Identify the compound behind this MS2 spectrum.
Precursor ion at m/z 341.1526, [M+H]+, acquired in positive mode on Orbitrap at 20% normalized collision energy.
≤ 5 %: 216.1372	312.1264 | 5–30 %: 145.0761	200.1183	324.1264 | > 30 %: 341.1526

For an [M+H]+ ion, the uncharged species has mass 341.1526 - 1.0073 = 340.1453 Da.
5 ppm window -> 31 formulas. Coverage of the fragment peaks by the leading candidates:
C11H22ClF5N4 0.0 ppm, 77%
C19H21ClN4 -0.4 ppm, 100%
C17H17FN6O +1.6 ppm, 100%
C14H18F2N6O2 -1.8 ppm, 100%
Equal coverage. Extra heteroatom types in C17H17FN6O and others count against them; C19H21ClN4 stands (-0.4 ppm, RDBE 11).
Annotated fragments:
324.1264 C19H19ClN3+, loss of ammonia (H3N)
312.1264 C18H19ClN3+, loss of CH3N
200.1183 C12H14N3+, loss of C7H8ClN
145.0761 C9H9N2+, loss of C10H13ClN2
Final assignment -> Liproxstatin-1, C19H21ClN4, Clc1cccc(CN=C2Nc3ccccc3NC23CCNCC3)c1
